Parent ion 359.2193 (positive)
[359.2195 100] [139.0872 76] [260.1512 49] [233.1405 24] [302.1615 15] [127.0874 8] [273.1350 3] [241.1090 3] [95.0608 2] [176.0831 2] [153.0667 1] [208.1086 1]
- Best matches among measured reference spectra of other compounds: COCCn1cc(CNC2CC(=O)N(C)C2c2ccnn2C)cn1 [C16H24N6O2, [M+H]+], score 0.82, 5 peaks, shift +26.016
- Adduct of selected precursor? [M+H]+
- Neutral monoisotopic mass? 358.2117
- Formula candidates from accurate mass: C18H26N6O2 (+0.8 ppm), C15H30ClF3N4 (+2.6 ppm), C15H32F2N2O3S (+5.2 ppm); 42 CHNOPSFCl formulas within 10 ppm
- Write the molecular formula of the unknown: C18H26N6O2
- Putative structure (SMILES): COCCn1cc(CNC2CC(=O)N(C3CC3)C2c2ccnn2C)cn1
- MS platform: Bruker timsTOF Pro 2
- Which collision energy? 20 eV
- Collision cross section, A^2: 180.3
